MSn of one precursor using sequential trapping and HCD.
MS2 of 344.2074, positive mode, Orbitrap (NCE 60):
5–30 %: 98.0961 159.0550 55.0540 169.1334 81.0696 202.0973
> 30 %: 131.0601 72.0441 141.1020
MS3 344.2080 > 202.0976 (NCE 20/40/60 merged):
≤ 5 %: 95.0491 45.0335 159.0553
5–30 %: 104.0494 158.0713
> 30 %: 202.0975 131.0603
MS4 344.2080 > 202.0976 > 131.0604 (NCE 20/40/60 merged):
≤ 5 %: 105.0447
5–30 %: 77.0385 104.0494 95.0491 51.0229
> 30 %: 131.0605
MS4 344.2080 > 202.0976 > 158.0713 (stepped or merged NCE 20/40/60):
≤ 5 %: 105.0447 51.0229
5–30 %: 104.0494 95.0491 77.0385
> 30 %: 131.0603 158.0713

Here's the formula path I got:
C18H26N5O2+ -(C7H14N2O)-> C11H12N3O+ -(C3H5NO)-> C8H7N2+
C18H26N5O2+ -(C7H14N2O)-> C11H12N3O+ -(C2H4O)-> C9H8N3+
Adduct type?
[M+H]+
Assigned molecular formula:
C18H25N5O2
Best-matching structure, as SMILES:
CN(C)C(=O)N1CCN(C(=O)Cc2[nH]nc3ccccc23)C(C)(C)C1
